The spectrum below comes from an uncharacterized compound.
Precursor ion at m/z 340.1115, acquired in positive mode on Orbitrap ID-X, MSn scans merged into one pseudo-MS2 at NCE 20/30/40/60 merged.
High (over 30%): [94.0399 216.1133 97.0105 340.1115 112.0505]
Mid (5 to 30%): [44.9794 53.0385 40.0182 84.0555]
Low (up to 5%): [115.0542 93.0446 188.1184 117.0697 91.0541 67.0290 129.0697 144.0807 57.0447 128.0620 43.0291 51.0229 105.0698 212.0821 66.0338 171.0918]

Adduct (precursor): [M+H]+
Assigned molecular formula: C18H17N3O2S
Structure, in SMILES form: c1ccc(C2CN(C(=O)Cc3ccsc3)CC2c2ncon2)cc1
